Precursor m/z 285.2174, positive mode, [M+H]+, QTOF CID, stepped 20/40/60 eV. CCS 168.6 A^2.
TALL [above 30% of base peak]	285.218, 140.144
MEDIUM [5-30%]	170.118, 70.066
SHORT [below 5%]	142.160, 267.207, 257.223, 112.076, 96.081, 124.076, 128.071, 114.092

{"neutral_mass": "284.2100", "precursor_ion": "C15H29N2O3+", "fragments": "267.207 C15H27N2O2+, 170.118 C9H16NO2+, 142.160 C9H20N+, 140.144 C9H18N+, 70.066 C4H8N+", "neutral_losses": "H2O (water) to 267.207", "formula": "C15H28N2O3", "rdbe": "3", "groups": "lactam, alcohol, tertiary amine, morpholine", "name": "1-(2,2-dimethylpropyl)-3-[3-(hydroxymethyl)morpholin-4-yl]piperidin-2-one", "smiles": "CC(C)(C)CN1CCCC(N2CCOCC2CO)C1=O"}
